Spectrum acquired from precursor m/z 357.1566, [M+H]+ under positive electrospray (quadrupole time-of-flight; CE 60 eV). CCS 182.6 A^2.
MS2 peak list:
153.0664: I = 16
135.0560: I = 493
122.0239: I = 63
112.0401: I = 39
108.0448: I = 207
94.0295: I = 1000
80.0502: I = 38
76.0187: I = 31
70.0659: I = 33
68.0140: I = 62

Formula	C18H20N4O4
Smiles	CNC(=O)c1cc(OC2CCN(C(=O)c3conc3C3CC3)C2)ccn1
